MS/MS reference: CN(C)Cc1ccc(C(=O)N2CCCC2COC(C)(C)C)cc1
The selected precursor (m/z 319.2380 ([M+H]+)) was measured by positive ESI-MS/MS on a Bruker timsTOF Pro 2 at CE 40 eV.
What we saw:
| m/z | rel. int. | ion |
|---|---|---|
| 80.0507 | 3 | C5H6N+ |
| 82.0665 | 30 | C5H8N+ |
| 90.0474 | 6 | C7H6+ |
| 91.0553 | 100 | C7H7+ |
| 100.0768 | 10 | C5H10NO+ |
| 118.0422 | 27 | C8H6O+ |
| 119.0498 | 22 | C8H7O+ |
| 126.0558 | 12 | C6H8NO2+ |
| 159.1054 | 3 | C11H13N+ |
| 172.1126 | 6 | C12H14N+ |
| 174.1282 | 4 | C12H16N+ |
| 190.1232 | 6 | C12H16NO+ |
| 218.1183 | 12 | C13H16NO2+ |
CCS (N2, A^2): 193.7
